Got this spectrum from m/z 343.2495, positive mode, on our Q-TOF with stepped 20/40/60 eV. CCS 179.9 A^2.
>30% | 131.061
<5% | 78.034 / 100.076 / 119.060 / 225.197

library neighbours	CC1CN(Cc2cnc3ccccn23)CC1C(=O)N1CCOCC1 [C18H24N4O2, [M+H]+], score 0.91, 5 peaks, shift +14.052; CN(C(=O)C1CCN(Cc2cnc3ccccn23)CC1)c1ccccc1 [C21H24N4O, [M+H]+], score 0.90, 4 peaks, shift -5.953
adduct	[M+H]+
candidate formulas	C12H32ClFN8 (-0.1 ppm), C20H30N4O (+0.8 ppm), C10H28F2N10O (+1.9 ppm), C17H31FN4O2 (-2.6 ppm); 15 CHNOPSFCl formulas within 10 ppm
formula	C20H30N4O
fragments	131.061 C8H7N2+; 100.076 C5H10NO+
diagnostic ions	100.076 = methylene-morpholinium
groups	secondary amine, tertiary amine, pyridine, morpholine, imidazole
smiles	c1ccn2c(CNCC3(CN4CCOCC4)CCCCC3)cnc2c1
